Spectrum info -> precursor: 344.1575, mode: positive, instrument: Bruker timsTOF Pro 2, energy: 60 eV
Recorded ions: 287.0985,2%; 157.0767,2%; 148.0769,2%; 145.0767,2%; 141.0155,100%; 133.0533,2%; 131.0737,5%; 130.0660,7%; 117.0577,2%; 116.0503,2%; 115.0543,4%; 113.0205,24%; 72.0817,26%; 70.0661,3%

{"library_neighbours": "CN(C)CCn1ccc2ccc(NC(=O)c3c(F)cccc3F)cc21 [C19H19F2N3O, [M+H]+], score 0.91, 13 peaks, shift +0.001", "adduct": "[M+H]+", "formula": "C19H19F2N3O", "name": "N-{1-[2-(dimethylamino)ethyl]-1H-indol-5-yl}-2,6-difluorobenzamide", "smiles": "CN(C)CCn1ccc2cc(NC(=O)c3c(F)cccc3F)ccc21"}
